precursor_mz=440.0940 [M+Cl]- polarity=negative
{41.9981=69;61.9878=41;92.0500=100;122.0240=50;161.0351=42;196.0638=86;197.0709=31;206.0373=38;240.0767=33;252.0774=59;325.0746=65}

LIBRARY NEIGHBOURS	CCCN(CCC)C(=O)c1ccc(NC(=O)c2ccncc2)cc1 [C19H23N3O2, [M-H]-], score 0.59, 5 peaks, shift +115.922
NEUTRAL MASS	405.1244
CANDIDATE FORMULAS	C16H19F4N5OS (-0.1 ppm), C23H20ClN3O2 (+0.5 ppm), C15H24ClF4N3OS (-4.6 ppm); 76 CHNOPSFCl formulas within 5 ppm
FORMULA	C23H20ClN3O2
PRECURSOR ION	C23H20Cl2N3O2-
DIAGNOSTIC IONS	41.9981 = cyanate
GROUPS	amide, benzene ring, pyridine, aryl chloride
SMILES	c1cc(C(=O)Nc2ccc(C(=O)NCC3(c4ccc(Cl)cc4)CC3)cc2)ccn1
INSTRUMENT	Orbitrap ID-X
COLLISION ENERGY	60% (normalized)
